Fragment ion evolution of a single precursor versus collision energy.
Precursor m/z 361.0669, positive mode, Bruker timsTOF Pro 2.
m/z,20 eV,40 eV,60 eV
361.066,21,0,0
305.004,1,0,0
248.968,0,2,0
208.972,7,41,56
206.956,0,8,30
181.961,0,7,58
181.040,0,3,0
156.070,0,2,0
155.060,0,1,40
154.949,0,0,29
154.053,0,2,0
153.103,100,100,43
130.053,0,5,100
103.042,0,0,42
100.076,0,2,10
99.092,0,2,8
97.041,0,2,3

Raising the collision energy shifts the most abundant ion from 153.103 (C8H13N2O+) to 130.053 (C8H6N2+).
Anyone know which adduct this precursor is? [M+H]+. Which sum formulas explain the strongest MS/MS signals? 208.972 C8H6BrN2+, 206.956 C8H4BrN2+, 181.961 C7H5BrN+, 155.060 C10H7N2+, 154.949 C6H4Br+, 153.103 C8H13N2O+, 130.053 C8H6N2+, 103.042 C7H5N+. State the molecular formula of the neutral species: C16H17BrN4O. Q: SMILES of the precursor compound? CC(C)(C)c1noc(C2CN(c3ccc(Br)cc3C#N)C2)n1.
